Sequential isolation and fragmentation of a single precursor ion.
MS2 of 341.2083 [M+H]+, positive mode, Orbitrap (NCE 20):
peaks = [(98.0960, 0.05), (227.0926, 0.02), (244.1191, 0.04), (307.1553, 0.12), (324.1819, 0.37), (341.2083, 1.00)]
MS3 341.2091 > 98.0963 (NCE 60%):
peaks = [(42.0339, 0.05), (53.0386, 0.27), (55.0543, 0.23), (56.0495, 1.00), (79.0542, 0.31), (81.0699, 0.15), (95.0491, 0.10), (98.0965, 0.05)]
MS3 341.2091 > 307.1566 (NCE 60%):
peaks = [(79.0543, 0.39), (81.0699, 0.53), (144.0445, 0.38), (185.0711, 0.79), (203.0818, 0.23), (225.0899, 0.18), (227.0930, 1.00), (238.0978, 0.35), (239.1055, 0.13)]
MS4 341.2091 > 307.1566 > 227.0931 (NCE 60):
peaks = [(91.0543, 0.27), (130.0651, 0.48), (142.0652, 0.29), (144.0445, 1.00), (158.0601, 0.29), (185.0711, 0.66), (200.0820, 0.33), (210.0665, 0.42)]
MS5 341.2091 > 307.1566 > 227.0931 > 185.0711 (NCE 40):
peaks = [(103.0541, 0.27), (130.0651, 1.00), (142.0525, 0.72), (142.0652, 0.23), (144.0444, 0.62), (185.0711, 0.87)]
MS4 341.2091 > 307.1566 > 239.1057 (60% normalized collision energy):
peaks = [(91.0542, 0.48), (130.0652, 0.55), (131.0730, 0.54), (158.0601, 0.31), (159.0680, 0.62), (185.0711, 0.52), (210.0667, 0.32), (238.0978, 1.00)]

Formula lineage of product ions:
C18H25N6O+ -(C12H13N5O)-> C6H12N+
C18H25N6O+ -(H6N2)-> C18H19N4O+ -(C6H8)-> C12H11N4O+ -(CH2N2)-> C11H9N2O+
C18H25N6O+ -(H6N2)-> C18H19N4O+ -(C4H6N)-> C14H13N3O+
Formula	C18H24N6O
Smiles	Cc1cccc(Nc2nc(NC3CCCCC3N)ncc2C(N)=O)c1
